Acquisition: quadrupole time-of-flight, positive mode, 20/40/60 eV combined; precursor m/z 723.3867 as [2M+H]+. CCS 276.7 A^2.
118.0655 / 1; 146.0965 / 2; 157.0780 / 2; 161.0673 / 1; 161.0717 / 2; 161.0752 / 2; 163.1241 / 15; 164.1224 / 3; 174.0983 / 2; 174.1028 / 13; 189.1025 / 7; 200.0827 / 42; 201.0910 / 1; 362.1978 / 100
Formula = C21H23N5O
Smiles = Cc1c(NC(=O)N2CCC(Nc3ccccc3)C2)cnn1-c1ccccc1
Name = N-(5-methyl-1-phenyl-1H-pyrazol-4-yl)-3-(phenylamino)pyrrolidine-1-carboxamide
